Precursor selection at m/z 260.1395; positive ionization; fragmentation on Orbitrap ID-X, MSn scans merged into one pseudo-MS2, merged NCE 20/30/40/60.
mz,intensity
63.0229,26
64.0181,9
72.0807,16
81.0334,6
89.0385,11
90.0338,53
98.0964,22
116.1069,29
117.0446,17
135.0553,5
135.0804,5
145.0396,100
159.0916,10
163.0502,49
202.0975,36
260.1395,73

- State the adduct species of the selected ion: [M+H]+
- So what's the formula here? C14H17N3O2
- Substructures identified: amide, benzene ring, pyrazole
- SMILES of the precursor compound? n1[nH]c2ccccc2c1C(=O)N1CCCOC(C)C1
